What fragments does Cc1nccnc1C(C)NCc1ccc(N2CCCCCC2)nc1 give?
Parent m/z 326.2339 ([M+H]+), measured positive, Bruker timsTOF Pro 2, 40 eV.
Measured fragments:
strong (>30%): 189.1390 [C12H17N2+]
medium (5-30%): 204.1491 [C12H18N3+] 191.1547 [C12H19N2+] 107.0603 [C6H7N2+]
weak (<5%): 177.1379 [C11H17N2+] 133.0758 [C8H9N2+] 132.0684 [C8H8N2+] 123.0921 [C7H11N2+] 121.0762 [C7H9N2+]
